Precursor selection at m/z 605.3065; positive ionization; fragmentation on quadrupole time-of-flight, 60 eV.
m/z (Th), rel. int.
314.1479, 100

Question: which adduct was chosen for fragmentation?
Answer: [2M+Na]+
Question: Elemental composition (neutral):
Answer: C15H21N3O3
Question: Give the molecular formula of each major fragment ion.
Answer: 314.1479 C15H21N3NaO3+
Question: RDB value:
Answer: 7
